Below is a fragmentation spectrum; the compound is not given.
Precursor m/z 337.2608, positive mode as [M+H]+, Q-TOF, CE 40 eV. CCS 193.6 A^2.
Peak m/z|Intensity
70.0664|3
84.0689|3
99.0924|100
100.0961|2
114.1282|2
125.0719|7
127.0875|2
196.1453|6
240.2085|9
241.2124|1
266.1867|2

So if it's [M+H]+, the molecule itself is 337.2608 - 1.0073 = 336.2535 Da.
Elemental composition C18H32N4O2 (+3.0 ppm, RDBE 5), picked from 11 formulas within 10 ppm.
Fragment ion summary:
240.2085 C13H26N3O+, loss of C5H7NO
196.1453 C10H18N3O+, loss of C8H15NO
125.0719 C6H9N2O+, loss of C12H24N2O
99.0924 C5H11N2+, loss of C13H22N2O2
70.0664 C4H8N+, loss of C14H25N3O2
Answer: N-(but-3-en-2-yl)-4-[2-(3,5-dimethylpiperidin-1-yl)-2-oxoethyl]piperazine-1-carboxamide; C18H32N4O2; C=CC(C)NC(=O)N1CCN(CC(=O)N2CC(C)CC(C)C2)CC1
